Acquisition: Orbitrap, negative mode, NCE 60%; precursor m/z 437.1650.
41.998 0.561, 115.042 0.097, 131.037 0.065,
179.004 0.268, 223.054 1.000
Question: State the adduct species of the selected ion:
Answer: [M-H]-
Question: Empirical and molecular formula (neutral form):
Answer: C23H26N4O3S
Question: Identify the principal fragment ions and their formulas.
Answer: 223.054 C10H11N2O2S-, 115.042 C8H5N-, 41.998 CNO-
Question: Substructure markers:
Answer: 41.998 = cyanate
Question: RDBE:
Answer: 13
Question: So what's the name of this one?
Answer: 5-(DIMETHYLSULFAMOYL)-1-ETHYL-N-[2-(1H-INDOL-3-YL)ETHYL]-1H-INDOLE-2-CARBOXAMIDE
Question: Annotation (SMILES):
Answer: O=C(NCCc1c[nH]c2ccccc12)c1cc2cc(S(=O)(=O)N(C)C)ccc2n1CC
